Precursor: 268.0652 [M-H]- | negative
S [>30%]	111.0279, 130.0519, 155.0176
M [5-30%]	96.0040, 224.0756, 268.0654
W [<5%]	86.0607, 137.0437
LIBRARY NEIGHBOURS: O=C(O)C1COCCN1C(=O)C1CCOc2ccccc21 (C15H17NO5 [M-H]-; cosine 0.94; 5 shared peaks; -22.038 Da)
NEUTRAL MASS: 269.0722
FORMULA: C12H15NO4S
FRAGMENTS: 224.0756 C11H14NO2S-, 130.0519 C5H8NO3-, 111.0279 C6H7S-
GROUPS: carboxylic acid; amide; morpholine; thiophene
SMILES: CC(C(=O)N1CCOCC1C(=O)O)c1cccs1
INSTRUMENT: Bruker timsTOF Pro 2
COLLISION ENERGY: 20/40/60 eV combined
CCS: 161.6
